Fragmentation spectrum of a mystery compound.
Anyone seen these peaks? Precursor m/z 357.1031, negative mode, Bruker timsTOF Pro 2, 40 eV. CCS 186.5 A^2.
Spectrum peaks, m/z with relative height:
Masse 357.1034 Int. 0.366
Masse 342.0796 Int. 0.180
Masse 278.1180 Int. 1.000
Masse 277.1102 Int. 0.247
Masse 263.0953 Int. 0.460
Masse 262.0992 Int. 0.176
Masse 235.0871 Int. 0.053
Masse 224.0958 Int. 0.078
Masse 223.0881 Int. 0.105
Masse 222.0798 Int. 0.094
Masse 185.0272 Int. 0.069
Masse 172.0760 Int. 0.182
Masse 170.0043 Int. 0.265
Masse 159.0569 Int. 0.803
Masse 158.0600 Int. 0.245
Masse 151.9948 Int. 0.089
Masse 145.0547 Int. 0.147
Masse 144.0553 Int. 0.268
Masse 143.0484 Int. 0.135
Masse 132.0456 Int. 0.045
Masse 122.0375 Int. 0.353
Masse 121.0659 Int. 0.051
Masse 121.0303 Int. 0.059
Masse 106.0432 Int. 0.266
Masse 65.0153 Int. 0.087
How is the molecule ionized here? [M-H]-. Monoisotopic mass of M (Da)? 358.1100. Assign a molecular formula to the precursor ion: C17H17N4O3S-. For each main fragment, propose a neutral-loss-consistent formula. 342.0796 C16H14N4O3S-, 185.0272 C8H9O3S-, 144.0553 C8H6N3-, 121.0659 C8H9O-. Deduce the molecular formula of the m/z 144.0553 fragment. C8H6N3-. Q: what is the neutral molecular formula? C17H18N4O3S. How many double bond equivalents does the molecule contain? 11. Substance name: 4-methoxy-2-methyl-N-[1-methyl-3-(pyridin-4-yl)-1H-pyrazol-5-yl]benzene-1-sulfonamide. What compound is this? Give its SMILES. COc1ccc(S(=O)(=O)Nc2cc(-c3ccncc3)nn2C)c(C)c1.
